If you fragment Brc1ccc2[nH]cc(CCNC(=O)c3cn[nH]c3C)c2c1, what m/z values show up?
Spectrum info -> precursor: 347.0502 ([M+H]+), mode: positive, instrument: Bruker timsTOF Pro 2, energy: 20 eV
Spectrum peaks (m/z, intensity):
109.0400	100 C5H5N2O+
143.0736	3 C10H9N+
221.9914	37 C10H9BrN+
239.0183	12 C10H12BrN2+
330.0246	3 C15H13BrN3O+
347.0504	15 C15H16BrN4O+
Collision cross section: 170.8
